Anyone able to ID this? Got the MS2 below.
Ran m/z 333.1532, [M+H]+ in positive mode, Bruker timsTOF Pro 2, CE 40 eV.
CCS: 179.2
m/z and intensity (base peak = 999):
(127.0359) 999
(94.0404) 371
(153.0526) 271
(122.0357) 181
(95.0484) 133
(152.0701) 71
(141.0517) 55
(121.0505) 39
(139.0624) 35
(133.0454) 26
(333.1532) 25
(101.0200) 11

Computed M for [M+H]+: 333.1532 - 1.0073 = 332.1459
Formula: C17H18F2N4O, +3.2 ppm, RDBE 10 (one of 49 candidates at 10 ppm).
So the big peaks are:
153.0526 C9H7F2+, loss of C8H12N4O
152.0701 C6H8N4O+, loss of C11H11F2
127.0359 C7H5F2+, loss of C10H14N4O
122.0357 C5H4N3O+, loss of C12H15F2N
94.0404 C4H4N3+, loss of C13H15F2NO
Correct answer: C1CCC(CNC(=O)c2nccnc2N)(c2c(F)cccc2F)C1 with formula C17H18F2N4O
